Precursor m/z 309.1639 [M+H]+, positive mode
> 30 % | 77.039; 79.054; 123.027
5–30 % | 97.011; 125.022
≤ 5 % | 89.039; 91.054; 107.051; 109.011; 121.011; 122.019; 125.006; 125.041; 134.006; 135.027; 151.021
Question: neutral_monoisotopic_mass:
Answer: 308.1558
Question: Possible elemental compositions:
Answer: C13H25FN2O3S (-1.2 ppm), C16H24N2O2S (+2.5 ppm), C13H22F2N2O4 (+6.0 ppm), C9H21FN8OS (+7.5 ppm); 27 CHNOPSFCl formulas within 10 ppm
Question: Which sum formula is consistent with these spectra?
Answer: C16H24N2O2S
Question: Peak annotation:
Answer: 123.027 C7H7S+, 97.011 C5H5S+, 79.054 C6H7+
Question: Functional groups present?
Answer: amide; alcohol; tertiary amine; piperazine; thiophene
Question: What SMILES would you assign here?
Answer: s1ccc(C2CC2)c1C(=O)N1CCN(CC(C)(C)O)CC1
Question: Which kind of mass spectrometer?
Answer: Bruker timsTOF Pro 2
Question: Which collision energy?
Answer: 60 eV
Question: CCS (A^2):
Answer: 177.2
